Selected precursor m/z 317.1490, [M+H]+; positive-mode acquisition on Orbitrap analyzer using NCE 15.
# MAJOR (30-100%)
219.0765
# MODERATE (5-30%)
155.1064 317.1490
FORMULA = C17H20N2O4
SMILES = O=c1[nH]n(CC2COC3(CCCCC3)O2)c(=O)c2ccccc12
